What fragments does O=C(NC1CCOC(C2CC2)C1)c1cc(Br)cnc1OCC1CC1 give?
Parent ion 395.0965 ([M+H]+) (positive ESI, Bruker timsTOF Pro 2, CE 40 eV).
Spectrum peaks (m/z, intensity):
# Intense (30-100%)
79.055 [C6H7+],199.935 [C6H3BrNO2+],253.982 [C10H9BrNO2+]
# Moderate (5-30%)
77.039 [C6H5+],81.071 [C6H9+],91.055 [C7H7+],105.071 [C8H9+],107.086 [C8H11+]
